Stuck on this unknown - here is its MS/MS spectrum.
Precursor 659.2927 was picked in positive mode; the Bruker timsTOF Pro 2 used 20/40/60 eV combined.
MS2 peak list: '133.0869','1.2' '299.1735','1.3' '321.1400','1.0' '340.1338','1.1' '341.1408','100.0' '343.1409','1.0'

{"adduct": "[2M+Na]+", "formula": "C16H22N4OS", "smiles": "Cc1sc2ncnc(N3CCC(C(=O)N(C)C)CC3)c2c1C"}
